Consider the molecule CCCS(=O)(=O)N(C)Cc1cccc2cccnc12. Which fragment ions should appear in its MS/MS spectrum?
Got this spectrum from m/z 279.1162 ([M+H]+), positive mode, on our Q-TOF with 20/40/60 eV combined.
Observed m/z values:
strong (>30%): 142.0658
medium (5-30%): 141.0580 115.0548 279.1173 116.0508
